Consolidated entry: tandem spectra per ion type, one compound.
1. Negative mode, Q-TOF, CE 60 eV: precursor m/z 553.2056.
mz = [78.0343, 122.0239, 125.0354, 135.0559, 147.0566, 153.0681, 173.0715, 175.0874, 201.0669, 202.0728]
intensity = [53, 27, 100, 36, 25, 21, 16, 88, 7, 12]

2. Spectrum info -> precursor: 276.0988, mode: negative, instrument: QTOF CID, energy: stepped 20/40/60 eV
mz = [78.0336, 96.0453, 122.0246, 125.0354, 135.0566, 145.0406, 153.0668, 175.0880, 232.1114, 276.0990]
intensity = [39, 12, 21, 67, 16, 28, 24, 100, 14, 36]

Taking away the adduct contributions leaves 277.1064 from 553.2056 as [2M-H]-; 277.1061 from 276.0988 as [M-H]-.
{"formula": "C13H15N3O4", "fragments": "from the [M-H]- precursor, 175.0880 C10H11N2O-; 153.0668 C7H9N2O2-; 145.0406 C8H5N2O-; 125.0354 C5H5N2O2-; 78.0336 C5H4N-", "smiles": "CNC(=O)C1CCCN1C(=O)c1ccc(C(=O)O)nc1"}
